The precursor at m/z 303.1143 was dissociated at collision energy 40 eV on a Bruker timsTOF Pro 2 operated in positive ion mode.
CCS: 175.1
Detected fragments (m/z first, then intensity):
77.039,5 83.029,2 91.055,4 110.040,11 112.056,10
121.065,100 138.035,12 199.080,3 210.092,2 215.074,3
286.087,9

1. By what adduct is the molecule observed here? [M+H]+
2. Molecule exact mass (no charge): 302.1067
3. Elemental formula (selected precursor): C16H16FN2O3+
4. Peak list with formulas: 286.087 C16H13FNO3+, 138.035 C7H5FNO+, 121.065 C8H9O+, 112.056 C6H7FN+, 110.040 C6H5FN+
5. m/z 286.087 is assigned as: C16H13FNO3+
6. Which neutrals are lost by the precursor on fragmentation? H3N (ammonia) to 286.087
7. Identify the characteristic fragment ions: 121.065 = methoxybenzyl, 91.055 = benzyl/tropylium, 77.039 = phenyl
8. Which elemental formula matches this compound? C16H15FN2O3
9. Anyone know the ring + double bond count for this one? 10
10. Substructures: amide; methoxy; benzene ring; aryl fluoride
11. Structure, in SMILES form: O=C(Cc1ccc(OC)cc1)Nc1ccc(F)c(C(N)=O)c1
